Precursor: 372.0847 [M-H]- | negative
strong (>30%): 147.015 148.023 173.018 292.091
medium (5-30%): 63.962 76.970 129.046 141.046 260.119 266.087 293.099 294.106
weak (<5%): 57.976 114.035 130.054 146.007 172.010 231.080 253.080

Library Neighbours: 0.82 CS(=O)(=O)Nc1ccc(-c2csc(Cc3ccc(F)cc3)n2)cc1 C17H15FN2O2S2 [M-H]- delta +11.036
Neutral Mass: 373.0919
Candidate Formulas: C18H19N3O2S2 (+0.3 ppm), C10H20F5N3O2S2 (+0.7 ppm), C12H16ClF4N5O2 (-2.4 ppm), C15H17F2N3O4S (+3.2 ppm), C23H16FNOS (-4.5 ppm); 64 CHNOPSFCl formulas within 5 ppm
Formula: C18H19N3O2S2
Fragments: 294.106 C17H16N3S-; 293.099 C17H15N3S-; 292.091 C17H14N3S-; 266.087 C16H14N2S-; 253.080 C15H13N2S-; 173.018 C9H5N2S-; 76.970 CHO2S-; 63.962 O2S-
Smiles: N(c1ccc(-c2csc(-c3ccnc(CCC)c3)n2)cc1)S(C)(=O)=O
Instrument: Orbitrap ID-X
Collision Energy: NCE 60%
